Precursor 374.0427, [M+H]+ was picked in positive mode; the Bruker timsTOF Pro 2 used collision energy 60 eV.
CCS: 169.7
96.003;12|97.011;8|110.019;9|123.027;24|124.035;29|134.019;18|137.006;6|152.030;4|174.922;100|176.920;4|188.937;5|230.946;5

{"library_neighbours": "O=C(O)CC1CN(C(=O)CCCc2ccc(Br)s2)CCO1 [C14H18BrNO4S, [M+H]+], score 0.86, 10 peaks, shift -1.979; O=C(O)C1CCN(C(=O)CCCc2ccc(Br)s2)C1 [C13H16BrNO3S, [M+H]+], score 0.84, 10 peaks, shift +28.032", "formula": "C15H20BrNO3S", "groups": "carboxylic acid, amide, thiophene, aryl bromide", "smiles": "CC(CN(C(=O)CCCc1ccc(Br)s1)C1CC1)C(=O)O"}
